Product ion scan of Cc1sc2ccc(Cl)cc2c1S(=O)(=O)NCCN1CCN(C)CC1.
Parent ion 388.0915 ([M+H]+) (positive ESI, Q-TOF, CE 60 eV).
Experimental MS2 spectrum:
strong (>30%): 180.9881 196.9831
medium (5-30%): 70.0655 [C4H8N+] 84.0812 [C5H10N+] 98.0844 [C5H10N2+] 111.0924 [C6H11N2+] 113.1078 [C6H13N2+] 125.0154 [C7H6Cl+] 134.0194 145.0114 [C9H5S+] 146.0191 [C9H6S+] 168.9885
CCS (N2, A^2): 185.4
